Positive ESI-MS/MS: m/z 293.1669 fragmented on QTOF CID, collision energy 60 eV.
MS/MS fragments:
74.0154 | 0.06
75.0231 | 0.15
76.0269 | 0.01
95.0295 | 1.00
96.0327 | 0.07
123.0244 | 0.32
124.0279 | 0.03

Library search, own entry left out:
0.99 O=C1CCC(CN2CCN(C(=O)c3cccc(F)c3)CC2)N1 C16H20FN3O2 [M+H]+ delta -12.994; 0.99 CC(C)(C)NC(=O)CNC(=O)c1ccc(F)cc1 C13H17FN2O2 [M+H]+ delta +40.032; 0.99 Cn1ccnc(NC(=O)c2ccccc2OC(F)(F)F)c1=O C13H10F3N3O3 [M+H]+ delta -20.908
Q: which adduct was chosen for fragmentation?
[M+H]+
Which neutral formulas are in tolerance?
C17H25O2P (+1.4 ppm), C16H21FN2O2 (+3.1 ppm), C13H25FN2O2S (-8.4 ppm); 15 CHNOPSFCl formulas within 10 ppm
What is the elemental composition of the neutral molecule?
C16H21FN2O2
2D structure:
C(CC)NC(=O)C1CCN(C(=O)c2cccc(F)c2)CC1
Structure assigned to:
1-(3-fluorobenzoyl)-N-propylpiperidine-4-carboxamide
